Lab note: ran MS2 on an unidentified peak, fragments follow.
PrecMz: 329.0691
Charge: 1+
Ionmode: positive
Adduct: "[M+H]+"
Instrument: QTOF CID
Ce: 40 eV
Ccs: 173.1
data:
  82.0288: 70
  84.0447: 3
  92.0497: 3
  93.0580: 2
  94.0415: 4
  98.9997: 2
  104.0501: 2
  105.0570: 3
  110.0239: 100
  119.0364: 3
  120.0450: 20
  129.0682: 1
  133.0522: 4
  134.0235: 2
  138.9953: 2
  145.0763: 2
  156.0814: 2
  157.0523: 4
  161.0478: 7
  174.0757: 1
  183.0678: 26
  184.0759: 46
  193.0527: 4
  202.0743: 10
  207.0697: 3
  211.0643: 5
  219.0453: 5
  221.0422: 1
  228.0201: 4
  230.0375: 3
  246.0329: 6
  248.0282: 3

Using [M+H]+, the arithmetic 329.0691 - 1.0073 gives 328.0618 Da for M.
formula_candidates=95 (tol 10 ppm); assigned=C17H13ClN2O3; error=+1.1 ppm; rdbe=12
Key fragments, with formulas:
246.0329 C13H9ClNO2+, loss of C4H5NO
228.0201 C13H7ClNO+, loss of C4H7NO2
202.0743 C11H10N2O2+, loss of C6H4ClO
184.0759 C12H10NO+, loss of C5H4ClNO2
120.0450 C7H6NO+, loss of C10H8ClNO2
110.0239 C5H4NO2+, loss of C12H10ClNO
84.0447 C4H6NO+, loss of C13H8ClNO2
82.0288 C4H4NO+, loss of C13H10ClNO2
The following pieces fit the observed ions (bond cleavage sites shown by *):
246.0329 *C(=O)Nc1ccccc1Oc1ccccc1Cl
202.0743 *c1ccccc1NC(=O)c1cc(C)no1
184.0759 *Nc1ccccc1Oc1ccccc1*
120.0450 *C(=O)Nc1ccccc1*
The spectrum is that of N-[2-(2-chlorophenoxy)phenyl]-3-methyl-1,2-oxazole-5-carboxamide, C17H13ClN2O3, SMILES Cc1cc(C(=O)Nc2ccccc2Oc2ccccc2Cl)on1.
